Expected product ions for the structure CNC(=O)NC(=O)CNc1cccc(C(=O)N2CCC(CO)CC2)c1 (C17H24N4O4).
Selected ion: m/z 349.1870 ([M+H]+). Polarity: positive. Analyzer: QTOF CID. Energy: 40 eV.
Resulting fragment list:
tall, > 30 %	132.0446 203.0456
medium, 5–30 %	104.0497 147.0556 175.0504 177.0663 183.1496 247.1448 318.1451
short, ≤ 5 %	98.0965 119.0602 121.0765 127.0869
CCS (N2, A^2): 182.2
